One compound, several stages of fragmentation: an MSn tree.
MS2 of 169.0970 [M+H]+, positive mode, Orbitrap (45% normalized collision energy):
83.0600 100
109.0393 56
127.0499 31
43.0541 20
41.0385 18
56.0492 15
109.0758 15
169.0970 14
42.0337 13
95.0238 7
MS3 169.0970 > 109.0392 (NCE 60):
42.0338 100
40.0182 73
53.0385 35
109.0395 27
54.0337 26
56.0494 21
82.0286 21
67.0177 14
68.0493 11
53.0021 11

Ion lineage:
C8H13N2O2+ -(C3H8O)-> C5H5N2O+
Formula	C8H12N2O2
Smiles	Cc1[nH]nc(C(C)C)c1C(=O)O
